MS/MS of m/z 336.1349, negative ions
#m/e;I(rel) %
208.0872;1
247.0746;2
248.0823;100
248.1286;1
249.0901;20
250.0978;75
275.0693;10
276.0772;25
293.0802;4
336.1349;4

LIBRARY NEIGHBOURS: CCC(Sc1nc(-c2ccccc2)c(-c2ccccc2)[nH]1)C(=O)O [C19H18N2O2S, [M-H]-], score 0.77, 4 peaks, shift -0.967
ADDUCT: [M-H]-
NEUTRAL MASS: 337.1426
FORMULA: C19H19N3O3
FRAGMENTS: 276.0772 C16H10N3O2-, 250.0978 C15H12N3O-, 248.0823 C15H10N3O-
RDBE: 12
GROUPS: ester, phenol, aniline nitrogen, benzene ring, pyridine
SMILES: c1cc(C)nc2ncc(C(=O)OC(C)C)c(Nc3ccc(O)cc3)c12
NAME: PROPAN-2-YL 4-[(4-HYDROXYPHENYL)AMINO]-7-METHYL-1,8-NAPHTHYRIDINE-3-CARBOXYLATE
INSTRUMENT: Orbitrap ID-X
COLLISION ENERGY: NCE 45
